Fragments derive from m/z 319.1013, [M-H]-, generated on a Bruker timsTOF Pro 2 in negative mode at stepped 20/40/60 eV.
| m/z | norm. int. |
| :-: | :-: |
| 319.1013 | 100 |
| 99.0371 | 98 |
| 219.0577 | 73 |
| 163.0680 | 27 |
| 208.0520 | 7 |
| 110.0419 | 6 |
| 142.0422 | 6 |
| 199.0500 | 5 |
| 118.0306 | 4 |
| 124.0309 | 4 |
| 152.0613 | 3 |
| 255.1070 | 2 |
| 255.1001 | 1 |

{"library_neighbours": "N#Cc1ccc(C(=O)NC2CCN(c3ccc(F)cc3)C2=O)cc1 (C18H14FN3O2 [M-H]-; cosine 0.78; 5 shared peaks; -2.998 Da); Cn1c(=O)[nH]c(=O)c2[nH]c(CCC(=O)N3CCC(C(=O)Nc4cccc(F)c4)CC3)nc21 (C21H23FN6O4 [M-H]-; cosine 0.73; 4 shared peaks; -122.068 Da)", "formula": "C15H14F2N4O2", "fragments": "219.0577 C11H8FN2O2-, 199.0500 C11H7N2O2-, 163.0680 C9H8FN2-, 142.0422 C5H5FN3O-, 124.0309 C5H3FN3-", "smiles": "Cc1[nH]nc(C(=O)NC2CCN(c3ccccc3F)C2=O)c1F"}
